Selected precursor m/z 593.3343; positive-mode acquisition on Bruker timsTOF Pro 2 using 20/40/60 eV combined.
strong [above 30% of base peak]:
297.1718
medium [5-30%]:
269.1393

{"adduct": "[2M+H]+", "formula": "C17H20N4O", "fragments": "297.1718 C17H21N4O+; 269.1393 C15H17N4O+", "smiles": "c1cc(NC(=O)C2CCC2)ccc1-c1nnc2n1CCCC2"}
